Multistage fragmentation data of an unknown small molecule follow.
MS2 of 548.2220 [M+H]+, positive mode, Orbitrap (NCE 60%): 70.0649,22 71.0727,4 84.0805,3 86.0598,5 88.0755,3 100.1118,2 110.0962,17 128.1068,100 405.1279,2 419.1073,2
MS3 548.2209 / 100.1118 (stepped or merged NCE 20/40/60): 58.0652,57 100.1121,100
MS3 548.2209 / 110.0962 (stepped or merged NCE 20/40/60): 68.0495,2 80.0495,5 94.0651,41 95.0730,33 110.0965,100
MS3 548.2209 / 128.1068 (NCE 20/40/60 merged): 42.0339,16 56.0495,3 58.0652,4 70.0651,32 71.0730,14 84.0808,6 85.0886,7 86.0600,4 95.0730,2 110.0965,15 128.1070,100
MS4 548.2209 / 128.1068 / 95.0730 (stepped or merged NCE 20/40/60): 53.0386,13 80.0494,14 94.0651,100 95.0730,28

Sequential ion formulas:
C30H34N3O5S+, minus C24H20N2O5S gives C6H14N+
C30H34N3O5S+, minus C23H22N2O5S gives C7H12N+
C30H34N3O5S+, minus C23H20N2O4S gives C7H14NO+, minus CH5O gives C6H9N+
formula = C30H33N3O5S
class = 1-benzothiopyrans
smiles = c12ccc(NC(=O)CN3CC(C)OC(C)C3)cc1Cc1cccc(-c3cc(=O)cc(N4CCOCC4)o3)c1S2
